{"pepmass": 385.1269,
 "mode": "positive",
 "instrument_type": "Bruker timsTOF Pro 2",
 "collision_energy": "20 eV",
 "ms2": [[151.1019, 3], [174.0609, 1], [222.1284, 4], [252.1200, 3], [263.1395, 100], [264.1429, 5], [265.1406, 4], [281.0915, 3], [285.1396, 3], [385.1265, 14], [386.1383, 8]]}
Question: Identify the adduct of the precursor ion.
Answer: [M+K]+
Question: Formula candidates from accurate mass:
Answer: C17H22N4O4 (-1.0 ppm), C18H23FN4S (+2.9 ppm), C11H28Cl2N6O2 (-3.9 ppm), C14H23FN4O5 (-4.4 ppm), C20H21F3N2 (-5.6 ppm); 54 CHNOPSFCl formulas within 10 ppm
Question: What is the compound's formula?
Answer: C17H22N4O4
Question: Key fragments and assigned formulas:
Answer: 263.1395 C14H19N2O3+
Question: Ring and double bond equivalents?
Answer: 9
Question: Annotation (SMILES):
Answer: c1(OCC(=O)N2CCN(Cc3noc(C)n3)CC2)ccccc1OC
